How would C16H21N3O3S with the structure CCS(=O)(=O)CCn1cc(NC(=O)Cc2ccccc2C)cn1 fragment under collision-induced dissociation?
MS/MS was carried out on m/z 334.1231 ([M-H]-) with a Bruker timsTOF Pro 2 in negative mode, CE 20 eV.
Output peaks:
334.124: 0.34 "C16H20N3O3S-"
214.098: 1.00 "C12H12N3O-"
108.020: 0.28 "C4H2N3O-"
105.071: 0.03 "C8H9-"
CCS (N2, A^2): 182.2
